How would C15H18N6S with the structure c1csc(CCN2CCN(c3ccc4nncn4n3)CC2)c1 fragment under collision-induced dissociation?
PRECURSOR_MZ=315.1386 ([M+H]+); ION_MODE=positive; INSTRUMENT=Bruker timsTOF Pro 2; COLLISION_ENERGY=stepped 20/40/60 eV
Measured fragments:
315.139 100 C15H19N6S+
246.107 8
217.120 23 C10H13N6+
202.096 5 C9H10N6+
188.093 4 C9H10N5+
162.078 5 C7H8N5+
148.063 4 C6H6N5+
121.076 3
121.051 15 C5H5N4+
111.027 27 C6H7S+
97.076 8 C5H9N2+
77.039 5
